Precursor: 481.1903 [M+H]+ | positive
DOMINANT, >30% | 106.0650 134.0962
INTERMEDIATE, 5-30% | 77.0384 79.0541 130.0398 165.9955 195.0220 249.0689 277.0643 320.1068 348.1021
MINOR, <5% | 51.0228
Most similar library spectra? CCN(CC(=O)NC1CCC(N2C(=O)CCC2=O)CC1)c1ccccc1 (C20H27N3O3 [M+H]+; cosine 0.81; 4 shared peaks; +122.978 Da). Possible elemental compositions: C25H28N4O4S (-0.2 ppm), C18H34F2O10S (-2.2 ppm), C17H27ClF2N8O4 (+3.8 ppm), C16H36N2O10S2 (+3.9 ppm), C29H20N8 (+4.0 ppm); 149 CHNOPSFCl formulas within 5 ppm. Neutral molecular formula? C25H28N4O4S. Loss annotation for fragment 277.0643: C12H16N2O. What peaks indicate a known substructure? 77.0384 = phenyl. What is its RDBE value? 14. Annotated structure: CC(NC(=O)C1CCN(S(=O)(=O)c2ccc(C#N)cc2)CC1)C(=O)N1CCCc2ccccc21. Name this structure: 1-(4-CYANOBENZENESULFONYL)-N-[1-OXO-1-(1,2,3,4-TETRAHYDROQUINOLIN-1-YL)PROPAN-2-YL]PIPERIDINE-4-CARBOXAMIDE. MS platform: Orbitrap ID-X, MSn scans merged into one pseudo-MS2. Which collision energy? NCE 15/20/40/60 merged.
